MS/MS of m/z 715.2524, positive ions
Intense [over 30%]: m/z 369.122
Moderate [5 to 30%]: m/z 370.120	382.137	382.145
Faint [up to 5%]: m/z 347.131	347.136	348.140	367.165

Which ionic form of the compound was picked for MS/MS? [2M+Na]+
Monoisotopic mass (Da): 346.1329
Give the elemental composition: C18H19FN2O4
Instrument: Bruker timsTOF Pro 2
Which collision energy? 20 eV
CCS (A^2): 258.2
